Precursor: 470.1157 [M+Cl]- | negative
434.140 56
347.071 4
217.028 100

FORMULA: C20H25N3O6S
FRAGMENTS: 434.140 C20H24N3O6S-; 347.071 C16H15N2O5S-; 217.028 C7H9N2O4S-
GROUPS: amide, sulfonamide, benzene ring, morpholine, furan
SMILES: Cc1oc(C)c(S(N)(=O)=O)c1C(=O)NCC(C(=O)N1CCOCC1)c1ccccc1
INSTRUMENT: Orbitrap ID-X
COLLISION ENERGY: NCE 20%
